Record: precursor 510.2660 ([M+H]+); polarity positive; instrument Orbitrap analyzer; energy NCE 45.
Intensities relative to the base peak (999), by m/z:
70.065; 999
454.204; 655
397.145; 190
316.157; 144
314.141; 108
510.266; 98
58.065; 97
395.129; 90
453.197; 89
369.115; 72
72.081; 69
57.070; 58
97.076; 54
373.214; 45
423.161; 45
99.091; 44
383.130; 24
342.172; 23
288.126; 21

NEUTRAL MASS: 509.2573
PRECURSOR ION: C26H36N7O2S+
FRAGMENTS: 454.204 C22H28N7O2S+, 453.197 C22H27N7O2S+, 397.145 C19H21N6O2S+, 395.129 C19H19N6O2S+, 316.157 C19H18N5+, 314.141 C19H16N5+, 70.065 C4H8N+, 58.065 C3H8N+
NEUTRAL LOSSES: C4H8 (butene) to 454.204
DIAGNOSTIC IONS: 57.070 = butyl cation
FORMULA: C26H35N7O2S
RDBE: 13
CLASS: Diazinanes / Piperazines
GROUPS: tertiary amine; aniline nitrogen; sulfonamide; benzene ring; piperazine; pyrimidine
SMILES: Cc1cnc(Nc2ccc(N3CCN(C)CC3)cc2)nc1Nc1cccc(S(=O)(=O)NC(C)(C)C)c1
